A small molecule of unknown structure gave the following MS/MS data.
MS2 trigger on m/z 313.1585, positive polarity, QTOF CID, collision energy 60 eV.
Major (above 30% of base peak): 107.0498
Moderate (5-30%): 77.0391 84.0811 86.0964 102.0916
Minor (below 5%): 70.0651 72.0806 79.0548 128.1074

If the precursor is [M+H]+, then M = 313.1585 - 1.0073 = 312.1512 Da.
Formula: C15H24N2O3S, +1.5 ppm, RDBE 5 (one of 35 candidates at 10 ppm).
Fragments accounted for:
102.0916 C5H12NO+, loss of C10H13NO2S
86.0964 C5H12N+, loss of C10H13NO3S
84.0811 C5H10N+, loss of C10H15NO3S
77.0391 C6H5+, loss of C9H20N2O3S; phenyl
Substructures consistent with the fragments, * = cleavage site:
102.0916 *CN(CC)CCO*
86.0964 *CCN(C*)CC
84.0811 *CCN(C*)CC
77.0391 *c1ccc(*)cc1
On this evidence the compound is [(4-ethylmorpholin-2-yl)methyl][(4-methanesulfonylphenyl)methyl]amine (C15H24N2O3S), SMILES CCN1CCOC(CNCc2ccc(S(C)(=O)=O)cc2)C1.
